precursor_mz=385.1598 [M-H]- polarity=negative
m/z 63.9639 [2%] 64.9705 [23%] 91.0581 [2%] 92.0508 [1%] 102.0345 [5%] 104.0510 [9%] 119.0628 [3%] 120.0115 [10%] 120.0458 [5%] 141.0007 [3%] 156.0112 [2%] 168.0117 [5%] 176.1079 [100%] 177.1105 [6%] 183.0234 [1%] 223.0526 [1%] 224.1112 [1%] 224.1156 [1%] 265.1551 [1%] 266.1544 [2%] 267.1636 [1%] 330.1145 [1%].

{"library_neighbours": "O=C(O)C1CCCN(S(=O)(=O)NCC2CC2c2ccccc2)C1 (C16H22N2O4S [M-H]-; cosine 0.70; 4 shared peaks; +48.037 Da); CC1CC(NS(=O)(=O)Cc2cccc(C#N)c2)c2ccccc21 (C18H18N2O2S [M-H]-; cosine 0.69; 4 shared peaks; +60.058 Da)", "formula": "C21H26N2O3S", "precursor_ion": "C21H25N2O3S-", "name": "N-{[4-(cyclopropylsulfamoyl)phenyl]methyl}-2-(2-methylpropyl)benzamide", "smiles": "CC(C)Cc1ccccc1C(=O)NCc1ccc(S(=O)(=O)NC2CC2)cc1", "instrument": "Bruker timsTOF Pro 2", "collision_energy": "60 eV", "ccs": "202.5"}
